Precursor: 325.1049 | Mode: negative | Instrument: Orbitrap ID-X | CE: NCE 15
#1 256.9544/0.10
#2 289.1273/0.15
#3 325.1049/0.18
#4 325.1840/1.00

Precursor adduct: [M+Cl]-
Q: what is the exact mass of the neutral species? 290.1354
Which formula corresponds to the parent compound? C12H17F3N4O
Losses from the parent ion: ClH (hydrogen chloride) to 289.1273
Structural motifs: amide, tertiary amine, pyrrolidine, pyrazole, trifluoromethyl
Elucidated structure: Cc1cc(C(=O)NCC2CCN(CC(F)(F)F)C2)n[nH]1
